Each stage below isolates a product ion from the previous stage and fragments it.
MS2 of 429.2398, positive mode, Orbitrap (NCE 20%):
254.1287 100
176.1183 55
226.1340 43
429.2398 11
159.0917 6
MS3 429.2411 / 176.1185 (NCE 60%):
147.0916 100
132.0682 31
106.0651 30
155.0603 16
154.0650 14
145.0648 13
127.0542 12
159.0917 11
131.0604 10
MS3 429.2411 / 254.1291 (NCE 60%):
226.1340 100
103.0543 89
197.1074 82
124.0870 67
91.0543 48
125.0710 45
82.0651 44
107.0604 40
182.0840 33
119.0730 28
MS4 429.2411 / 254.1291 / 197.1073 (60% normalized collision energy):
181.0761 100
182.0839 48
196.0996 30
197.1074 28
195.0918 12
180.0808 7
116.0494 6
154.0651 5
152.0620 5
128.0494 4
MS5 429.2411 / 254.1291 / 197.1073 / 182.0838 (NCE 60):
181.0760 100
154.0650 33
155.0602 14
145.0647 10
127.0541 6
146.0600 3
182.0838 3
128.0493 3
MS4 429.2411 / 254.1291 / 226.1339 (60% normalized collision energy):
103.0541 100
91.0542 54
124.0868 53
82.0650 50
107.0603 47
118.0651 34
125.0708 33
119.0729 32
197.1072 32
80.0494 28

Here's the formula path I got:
C25H29N6O+, minus C15H15N3O gives C10H14N3+
C25H29N6O+, minus C10H13N3 gives C15H16N3O+, minus C2H3NO gives C13H13N2+, minus CH3 gives C12H10N2+
C25H29N6O+, minus C10H13N3 gives C15H16N3O+, minus CO gives C14H16N3+
In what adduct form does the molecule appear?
[M+H]+
So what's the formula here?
C25H28N6O
Any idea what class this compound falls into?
Amino acids, peptides, and analogues
Structure, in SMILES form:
Cc1cc(C)nc(NC(Cc2ccccc2)C(=O)NCCc2nc3ccccc3n2C)n1
